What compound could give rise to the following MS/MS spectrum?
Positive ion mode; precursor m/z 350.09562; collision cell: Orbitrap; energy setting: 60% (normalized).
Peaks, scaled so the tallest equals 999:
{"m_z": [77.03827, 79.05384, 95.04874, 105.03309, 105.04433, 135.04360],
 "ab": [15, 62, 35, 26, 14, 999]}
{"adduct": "[M+H]+", "formula": "C19H15N3O2S", "rdbe": "14", "groups": "thioether; benzene ring; pyridine", "smiles": "Cc1cc2nnc(SCc3ccc4c(c3)OCO4)n2c2ccccc12"}
